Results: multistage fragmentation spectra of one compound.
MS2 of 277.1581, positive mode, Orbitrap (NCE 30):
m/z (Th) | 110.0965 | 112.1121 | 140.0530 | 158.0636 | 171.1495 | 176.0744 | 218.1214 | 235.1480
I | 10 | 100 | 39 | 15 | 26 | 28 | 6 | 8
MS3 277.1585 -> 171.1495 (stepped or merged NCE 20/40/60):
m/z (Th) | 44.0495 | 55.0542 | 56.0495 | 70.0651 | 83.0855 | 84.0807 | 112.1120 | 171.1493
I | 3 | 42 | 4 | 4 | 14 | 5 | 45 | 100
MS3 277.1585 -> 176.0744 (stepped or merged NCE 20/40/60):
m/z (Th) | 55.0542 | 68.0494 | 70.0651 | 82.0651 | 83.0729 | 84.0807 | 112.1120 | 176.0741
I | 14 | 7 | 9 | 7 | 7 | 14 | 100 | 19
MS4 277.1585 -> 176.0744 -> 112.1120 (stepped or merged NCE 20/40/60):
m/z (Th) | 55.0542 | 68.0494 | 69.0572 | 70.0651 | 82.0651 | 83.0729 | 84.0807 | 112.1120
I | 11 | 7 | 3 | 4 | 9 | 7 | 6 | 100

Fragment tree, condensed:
C12H25N2O3S+ -(C3H6O2S)-> C9H19N2O+
C12H25N2O3S+ -(C5H11NO)-> C7H14NO2S+ -(O2S)-> C7H14N+
1. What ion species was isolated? [M+H]+
2. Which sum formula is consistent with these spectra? C12H24N2O3S
3. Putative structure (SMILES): CCC1CN(S(=O)(=O)C(C)C)CCC1NC(C)=O
